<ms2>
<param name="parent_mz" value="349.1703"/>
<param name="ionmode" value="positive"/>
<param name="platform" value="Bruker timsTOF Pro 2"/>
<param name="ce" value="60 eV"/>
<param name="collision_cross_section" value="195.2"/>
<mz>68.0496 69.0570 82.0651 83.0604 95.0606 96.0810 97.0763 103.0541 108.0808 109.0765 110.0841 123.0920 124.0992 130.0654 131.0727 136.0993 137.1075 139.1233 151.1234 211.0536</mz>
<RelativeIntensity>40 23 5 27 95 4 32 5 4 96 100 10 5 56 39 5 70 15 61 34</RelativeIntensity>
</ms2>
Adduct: [M+H]+. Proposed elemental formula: C17H24N4O2S. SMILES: Cn1cc(CN2CCc3cc(S(N)(=O)=O)ccc32)c(C(C)(C)C)n1. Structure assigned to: 1-[(3-tert-butyl-1-methyl-1H-pyrazol-4-yl)methyl]-2,3-dihydro-1H-indole-5-sulfonamide.
